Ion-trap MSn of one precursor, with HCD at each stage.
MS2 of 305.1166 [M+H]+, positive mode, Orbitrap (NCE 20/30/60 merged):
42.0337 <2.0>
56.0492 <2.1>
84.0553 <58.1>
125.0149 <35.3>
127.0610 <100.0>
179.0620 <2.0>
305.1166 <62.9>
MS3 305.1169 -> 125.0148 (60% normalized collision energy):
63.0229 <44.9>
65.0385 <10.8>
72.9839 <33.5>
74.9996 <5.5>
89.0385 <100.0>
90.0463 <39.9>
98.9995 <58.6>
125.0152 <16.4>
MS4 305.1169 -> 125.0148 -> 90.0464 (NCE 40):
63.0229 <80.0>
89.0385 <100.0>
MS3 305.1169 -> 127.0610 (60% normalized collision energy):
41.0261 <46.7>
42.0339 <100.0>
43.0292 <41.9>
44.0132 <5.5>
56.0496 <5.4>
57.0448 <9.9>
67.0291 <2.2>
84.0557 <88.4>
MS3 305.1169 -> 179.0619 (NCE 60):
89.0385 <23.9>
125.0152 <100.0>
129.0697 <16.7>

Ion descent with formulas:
C15H18ClN4O+ -(C8H12N4O)-> C7H6Cl+ -(Cl)-> C7H6+
C15H18ClN4O+ -(C11H11Cl)-> C4H7N4O+
C15H18ClN4O+ -(C4H6N4O)-> C11H12Cl+
1. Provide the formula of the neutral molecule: C15H17ClN4O
2. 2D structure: Cn1nncc1C(=O)NC(c1ccc(Cl)cc1)C1CCC1
